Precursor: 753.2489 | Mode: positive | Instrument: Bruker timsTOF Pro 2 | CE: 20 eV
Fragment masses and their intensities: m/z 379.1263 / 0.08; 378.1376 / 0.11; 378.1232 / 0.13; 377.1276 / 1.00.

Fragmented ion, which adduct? [2M+H]+. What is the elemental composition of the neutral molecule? C17H20N4O4S. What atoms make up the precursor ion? C34H41N8O8S2+.
